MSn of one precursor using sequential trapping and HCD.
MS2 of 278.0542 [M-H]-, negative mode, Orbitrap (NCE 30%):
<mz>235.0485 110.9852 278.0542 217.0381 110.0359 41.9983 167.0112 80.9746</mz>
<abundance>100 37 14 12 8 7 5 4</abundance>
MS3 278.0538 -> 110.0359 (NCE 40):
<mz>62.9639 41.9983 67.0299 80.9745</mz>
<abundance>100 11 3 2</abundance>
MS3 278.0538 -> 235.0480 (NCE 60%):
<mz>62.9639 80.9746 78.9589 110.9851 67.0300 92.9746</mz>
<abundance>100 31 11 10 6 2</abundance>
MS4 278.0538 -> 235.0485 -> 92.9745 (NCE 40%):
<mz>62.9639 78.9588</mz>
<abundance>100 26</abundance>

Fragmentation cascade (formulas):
C8H13N3O6P- -(C4H9O5P)-> C4H4N3O-
C8H13N3O6P- -(CHNO)-> C7H12N2O5P- -(C6H10N2O2)-> CH2O3P-
What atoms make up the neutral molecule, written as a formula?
C8H14N3O6P
Class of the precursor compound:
Pyrimidines and pyrimidine derivatives
Give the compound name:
Cidofovir
Translate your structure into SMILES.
O=c1nc(N)ccn1CC(CO)OCP(=O)(O)O
